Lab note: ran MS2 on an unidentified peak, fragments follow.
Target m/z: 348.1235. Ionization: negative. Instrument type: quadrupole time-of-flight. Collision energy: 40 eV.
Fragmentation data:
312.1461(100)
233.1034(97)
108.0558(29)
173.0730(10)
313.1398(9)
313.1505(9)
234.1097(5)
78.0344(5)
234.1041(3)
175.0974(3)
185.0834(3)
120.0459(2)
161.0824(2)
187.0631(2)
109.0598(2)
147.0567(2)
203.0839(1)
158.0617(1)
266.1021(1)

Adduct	[M+Cl]-
Formula	C16H19N5O2
Smiles	Cc1nccc(NC2COCCC2NC(=O)c2ccncc2)n1
Name	N-[(3S,4S)-3-[(2-methylpyrimidin-4-yl)amino]oxan-4-yl]pyridine-4-carboxamide
